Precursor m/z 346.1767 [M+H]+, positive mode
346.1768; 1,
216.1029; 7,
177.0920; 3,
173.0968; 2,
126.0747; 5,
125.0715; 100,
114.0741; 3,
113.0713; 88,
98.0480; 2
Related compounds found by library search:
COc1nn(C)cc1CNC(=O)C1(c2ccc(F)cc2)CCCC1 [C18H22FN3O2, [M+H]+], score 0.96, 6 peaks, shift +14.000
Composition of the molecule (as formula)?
C18H23N3O4
Major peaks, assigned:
216.1029 C13H14NO2+, 125.0715 C6H9N2O+, 113.0713 C5H9N2O+
Give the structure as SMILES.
COc1ccc(C2(C(=O)NCc3cn(C)nc3OC)CC(O)C2)cc1
MS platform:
Bruker timsTOF Pro 2
CE:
20 eV
CCS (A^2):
186.0
